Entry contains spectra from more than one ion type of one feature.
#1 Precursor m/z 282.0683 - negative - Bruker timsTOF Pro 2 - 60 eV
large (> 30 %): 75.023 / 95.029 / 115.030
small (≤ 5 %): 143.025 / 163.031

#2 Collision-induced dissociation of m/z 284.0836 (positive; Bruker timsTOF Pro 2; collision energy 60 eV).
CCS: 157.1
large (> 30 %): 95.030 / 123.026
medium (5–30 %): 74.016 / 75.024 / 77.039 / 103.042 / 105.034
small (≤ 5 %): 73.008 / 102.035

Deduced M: 283.0756 from 282.0683 as [M-H]-; 283.0763 from 284.0836 as [M+H]+.
1. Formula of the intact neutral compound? C15H10FN3O2
2. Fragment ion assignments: from the [M+H]+ precursor, 95.030 C6H4F+
3. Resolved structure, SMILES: O=C(Nc1nonc1-c1ccccc1)c1ccccc1F
4. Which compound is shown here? 2-fluoro-N-(4-phenyl-1,2,5-oxadiazol-3-yl)benzamide
